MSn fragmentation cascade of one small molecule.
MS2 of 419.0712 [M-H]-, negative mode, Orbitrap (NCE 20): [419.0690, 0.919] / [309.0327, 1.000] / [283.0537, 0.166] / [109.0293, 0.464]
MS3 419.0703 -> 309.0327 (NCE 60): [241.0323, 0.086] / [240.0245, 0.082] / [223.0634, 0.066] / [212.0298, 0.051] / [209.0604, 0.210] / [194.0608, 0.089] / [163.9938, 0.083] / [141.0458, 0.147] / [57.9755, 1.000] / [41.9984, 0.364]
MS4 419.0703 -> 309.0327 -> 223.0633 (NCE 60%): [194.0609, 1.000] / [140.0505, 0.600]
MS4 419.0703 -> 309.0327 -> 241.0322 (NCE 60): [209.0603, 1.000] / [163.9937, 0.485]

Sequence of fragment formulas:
C22H15N2O5S- -(C6H6O2)-> C16H9N2O3S-
Q: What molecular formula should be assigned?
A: C22H16N2O5S
Q: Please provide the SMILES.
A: O=C(Nc1nc(-c2ccc(O)c(O)c2)c(-c2ccccc2)s1)c1ccc(O)c(O)c1
Q: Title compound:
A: COH29
